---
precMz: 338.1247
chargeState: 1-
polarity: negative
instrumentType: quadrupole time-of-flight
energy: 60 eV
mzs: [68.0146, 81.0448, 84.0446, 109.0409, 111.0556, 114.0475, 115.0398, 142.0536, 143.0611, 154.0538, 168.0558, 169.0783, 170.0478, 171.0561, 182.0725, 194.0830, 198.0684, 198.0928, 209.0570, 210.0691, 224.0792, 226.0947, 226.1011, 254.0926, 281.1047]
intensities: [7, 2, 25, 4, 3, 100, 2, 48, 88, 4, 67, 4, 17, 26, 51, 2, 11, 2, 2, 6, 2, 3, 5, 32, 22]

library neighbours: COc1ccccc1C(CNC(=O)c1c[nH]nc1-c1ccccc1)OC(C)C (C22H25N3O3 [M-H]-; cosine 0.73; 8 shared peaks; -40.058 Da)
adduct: [M-H]-
formula: C17H17N5O3
fragments: 254.0926 C14H12N3O2-, 182.0725 C11H8N3-, 168.0558 C10H6N3-, 143.0611 C9H7N2-, 142.0536 C9H6N2-
rdbe: 12
smiles: Cc1nnc(C2CN(C(=O)c3c[nH]nc3-c3ccccc3)CCO2)o1
